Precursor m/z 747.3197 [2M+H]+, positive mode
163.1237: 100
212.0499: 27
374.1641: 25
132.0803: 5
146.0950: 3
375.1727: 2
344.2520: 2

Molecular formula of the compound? C18H23N5O2S. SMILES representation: CN1CCN(C(=O)Nc2nnc(C3CCOCC3)s2)Cc2ccccc21. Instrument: Bruker timsTOF Pro 2. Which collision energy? 40 eV. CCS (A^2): 270.7.
